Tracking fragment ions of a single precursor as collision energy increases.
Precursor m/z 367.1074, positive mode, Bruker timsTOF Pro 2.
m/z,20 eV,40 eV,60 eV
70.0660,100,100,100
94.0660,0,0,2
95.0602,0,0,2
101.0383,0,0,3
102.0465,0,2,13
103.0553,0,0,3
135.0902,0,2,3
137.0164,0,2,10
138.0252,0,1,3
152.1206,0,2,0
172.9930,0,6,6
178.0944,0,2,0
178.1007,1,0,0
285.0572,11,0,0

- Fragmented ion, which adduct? [M+H]+
- For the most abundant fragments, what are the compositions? 285.0572 C13H15Cl2N2O+; 102.0465 C8H6+; 70.0660 C4H8N+
- Molecular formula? C17H20Cl2N4O
- Which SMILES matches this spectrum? CC(NC(=O)N1CCCC1c1cnn(C)c1)c1ccc(Cl)cc1Cl
